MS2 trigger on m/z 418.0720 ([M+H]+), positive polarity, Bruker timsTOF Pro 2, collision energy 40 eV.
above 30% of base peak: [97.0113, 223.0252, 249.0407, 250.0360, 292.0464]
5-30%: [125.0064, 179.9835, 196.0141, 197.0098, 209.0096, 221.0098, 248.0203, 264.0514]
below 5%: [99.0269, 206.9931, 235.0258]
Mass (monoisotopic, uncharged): 417.0638. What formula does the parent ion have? C16H16ClF3N5OS+. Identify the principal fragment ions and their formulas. 264.0514 C10H10ClF3N3+, 250.0360 C9H8ClF3N3+, 249.0407 C10H9ClF3N2+, 248.0203 C9H6ClF3N3+, 223.0252 C8H7ClF3N2+. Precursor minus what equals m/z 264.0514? C6H6N2OS. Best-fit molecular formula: C16H15ClF3N5OS. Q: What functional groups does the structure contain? amide, aniline nitrogen, pyridine, piperazine, trifluoromethyl, aryl chloride. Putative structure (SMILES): O=C(c1snnc1C1CC1)N1CCN(c2ncc(C(F)(F)F)cc2Cl)CC1.
